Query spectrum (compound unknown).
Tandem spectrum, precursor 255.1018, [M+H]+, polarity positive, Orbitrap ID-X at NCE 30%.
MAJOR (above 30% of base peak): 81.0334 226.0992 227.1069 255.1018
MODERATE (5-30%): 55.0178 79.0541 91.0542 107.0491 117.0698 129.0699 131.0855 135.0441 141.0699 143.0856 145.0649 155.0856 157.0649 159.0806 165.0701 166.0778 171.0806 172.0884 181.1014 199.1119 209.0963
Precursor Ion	C16H15O3+
Formula	C16H14O3
Rdbe	10
Groups	ketone; furan
Smiles	O=C1C(=Cc2ccco2)CCCC1=Cc1ccco1
